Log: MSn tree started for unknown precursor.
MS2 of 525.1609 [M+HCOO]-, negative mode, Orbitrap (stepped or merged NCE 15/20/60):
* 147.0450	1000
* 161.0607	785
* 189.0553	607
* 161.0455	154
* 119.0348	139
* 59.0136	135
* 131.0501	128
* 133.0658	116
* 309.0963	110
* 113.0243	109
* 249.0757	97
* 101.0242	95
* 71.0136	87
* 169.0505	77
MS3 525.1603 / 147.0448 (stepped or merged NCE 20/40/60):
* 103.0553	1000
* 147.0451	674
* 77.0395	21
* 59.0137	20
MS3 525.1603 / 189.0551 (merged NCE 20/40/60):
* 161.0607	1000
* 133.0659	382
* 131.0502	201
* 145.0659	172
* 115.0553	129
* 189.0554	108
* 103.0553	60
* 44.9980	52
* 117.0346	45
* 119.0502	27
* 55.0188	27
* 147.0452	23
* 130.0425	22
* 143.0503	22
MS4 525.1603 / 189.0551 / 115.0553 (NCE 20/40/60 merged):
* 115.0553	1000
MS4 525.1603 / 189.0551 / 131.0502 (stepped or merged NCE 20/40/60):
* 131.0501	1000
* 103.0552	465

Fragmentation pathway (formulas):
C24H29O13-, minus C15H22O11 gives C9H7O2-
C24H29O13-, minus C13H20O10 gives C11H9O3-, minus C2H2O3 gives C9H7-
C24H29O13-, minus C13H20O10 gives C11H9O3-, minus C2H2O2 gives C9H7O-
1. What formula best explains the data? C23H28O11
2. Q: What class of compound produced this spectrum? Lipids and lipid-like molecules > Fatty Acyls > Fatty acyl glycosides
3. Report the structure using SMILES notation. COC(=O)C1=CC(O)C(O)C(OC2OC(COC(=O)C=Cc3ccccc3)C(O)C(O)C2O)C1
